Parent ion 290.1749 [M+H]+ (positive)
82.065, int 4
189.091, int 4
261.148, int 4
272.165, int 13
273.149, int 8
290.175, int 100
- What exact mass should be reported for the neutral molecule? 289.1678
- Anyone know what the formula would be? C17H23NO3
- Interpreted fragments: 273.149 C17H21O3+; 272.165 C17H22NO2+; 261.148 C16H21O3+
- What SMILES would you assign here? c1(OC)cc2c(cc1OC)C(=O)C(CC1CCNCC1)C2
- Instrument: Orbitrap ID-X
- Which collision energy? NCE 20
